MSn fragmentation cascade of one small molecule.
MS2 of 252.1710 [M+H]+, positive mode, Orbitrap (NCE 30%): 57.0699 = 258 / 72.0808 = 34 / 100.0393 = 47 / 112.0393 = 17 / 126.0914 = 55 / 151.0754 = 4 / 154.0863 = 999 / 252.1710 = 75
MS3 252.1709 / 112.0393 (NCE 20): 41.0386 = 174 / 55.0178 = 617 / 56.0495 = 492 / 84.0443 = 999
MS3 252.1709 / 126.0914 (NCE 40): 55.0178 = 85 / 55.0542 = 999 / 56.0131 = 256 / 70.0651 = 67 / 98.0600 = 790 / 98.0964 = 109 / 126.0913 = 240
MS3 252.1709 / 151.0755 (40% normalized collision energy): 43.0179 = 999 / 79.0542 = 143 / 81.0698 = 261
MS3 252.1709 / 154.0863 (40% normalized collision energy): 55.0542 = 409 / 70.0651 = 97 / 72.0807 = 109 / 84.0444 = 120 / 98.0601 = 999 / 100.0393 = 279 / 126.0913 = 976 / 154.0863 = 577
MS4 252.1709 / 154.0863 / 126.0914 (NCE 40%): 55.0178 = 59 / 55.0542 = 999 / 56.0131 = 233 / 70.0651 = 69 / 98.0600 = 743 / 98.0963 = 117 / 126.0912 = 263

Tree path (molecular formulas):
C13H22N3O2+, minus C6H10N2O gives C7H12NO+
{"formula": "C13H21N3O2", "smiles": "CC(C)(C)c1noc(CCC(=O)N2CCCC2)n1", "name": "3-(3-tert-butyl-1,2,4-oxadiazol-5-yl)-1-(pyrrolidin-1-yl)propan-1-one"}
